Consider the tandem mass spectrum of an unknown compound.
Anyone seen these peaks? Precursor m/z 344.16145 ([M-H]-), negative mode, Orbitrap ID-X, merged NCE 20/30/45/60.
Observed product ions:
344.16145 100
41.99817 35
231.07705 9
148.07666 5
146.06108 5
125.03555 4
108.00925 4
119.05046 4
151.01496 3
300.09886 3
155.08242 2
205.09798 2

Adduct [M-H]- -> M = 344.16145 + 1.0073 = 345.1687 Da
Formula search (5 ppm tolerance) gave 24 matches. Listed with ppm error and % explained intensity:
C18H23N3O4 -0.4 ppm, 100%
C13H24ClN7O2 +2.1 ppm, 100%
C11H23N9O2S -2.4 ppm, 84%
C11H20FN9O3 +4.1 ppm, 96%
Rather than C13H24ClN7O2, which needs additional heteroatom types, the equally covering C18H23N3O4 is selected (-0.4 ppm, RDBE 9).
Fragment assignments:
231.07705 C12H11N2O3-, loss of C6H11NO
148.07666 C9H10NO-, loss of C9H12N2O3
146.06108 C9H8NO-, loss of C9H14N2O3
125.03555 C5H5N2O2-, loss of C13H17NO2
119.05046 C8H7O-, loss of C10H15N3O3
108.00925 C5H2NO2-, loss of C13H20N2O2
41.99817 CNO-, loss of C17H22N2O3; cyanate
Fragmentation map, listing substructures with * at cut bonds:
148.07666 *N1CCc2ccc(O)cc2C1
146.06108 *N1CCc2ccc(O)cc2C1
Hence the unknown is CCC1(CC)NC(=O)N(CC(=O)N2CCc3ccc(O)cc3C2)C1=O, corresponding to C18H23N3O4.
